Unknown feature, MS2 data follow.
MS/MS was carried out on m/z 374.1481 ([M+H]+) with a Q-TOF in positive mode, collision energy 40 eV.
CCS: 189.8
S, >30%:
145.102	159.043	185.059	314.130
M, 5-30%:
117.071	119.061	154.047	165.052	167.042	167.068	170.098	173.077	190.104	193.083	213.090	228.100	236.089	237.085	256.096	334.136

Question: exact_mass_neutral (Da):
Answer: 373.1402
Question: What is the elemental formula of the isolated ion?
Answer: C20H19F3N3O+
Question: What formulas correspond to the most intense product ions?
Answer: 314.130 C20H16N3O+, 256.096 C13H13F3NO+, 237.085 C12H11F2N2O+, 236.089 C13H12F2NO+, 228.100 C12H13F3N+, 213.090 C12H12F3+, 185.059 C10H8F3+, 159.043 C8H6F3+
Question: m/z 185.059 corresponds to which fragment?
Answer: C10H8F3+
Question: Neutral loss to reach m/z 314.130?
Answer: F3H3
Question: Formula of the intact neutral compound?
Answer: C20H18F3N3O
Question: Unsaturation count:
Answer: 12
Question: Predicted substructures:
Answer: nitrile; urea; benzene ring; piperidine; trifluoromethyl
Question: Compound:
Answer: N-(4-cyanophenyl)-2-[3-(trifluoromethyl)phenyl]piperidine-1-carboxamide
Question: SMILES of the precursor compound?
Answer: N#Cc1ccc(NC(=O)N2CCCCC2c2cccc(C(F)(F)F)c2)cc1
